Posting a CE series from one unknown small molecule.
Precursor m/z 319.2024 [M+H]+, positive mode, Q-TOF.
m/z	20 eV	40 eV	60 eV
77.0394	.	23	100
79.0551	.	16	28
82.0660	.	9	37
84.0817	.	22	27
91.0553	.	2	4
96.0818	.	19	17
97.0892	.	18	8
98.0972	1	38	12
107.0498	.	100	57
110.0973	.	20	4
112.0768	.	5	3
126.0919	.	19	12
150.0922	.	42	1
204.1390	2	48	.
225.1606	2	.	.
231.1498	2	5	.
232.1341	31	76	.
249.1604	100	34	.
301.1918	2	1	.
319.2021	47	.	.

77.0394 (C6H5+) becomes the base peak at high energy, while 249.1604 (C14H21N2O2+) holds that role at low energy.
Q: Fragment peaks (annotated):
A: 249.1604 C14H21N2O2+; 232.1341 C14H18NO2+; 204.1390 C13H18NO+; 150.0922 C9H12NO+; 126.0919 C7H12NO+; 110.0973 C7H12N+; 107.0498 C7H7O+; 98.0972 C6H12N+
Q: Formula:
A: C18H26N2O3
Q: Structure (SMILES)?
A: CCCC(=O)NCC1CCCN(C(=O)COc2ccccc2)C1
Q: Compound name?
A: N-{[1-(2-phenoxyacetyl)piperidin-3-yl]methyl}butanamide
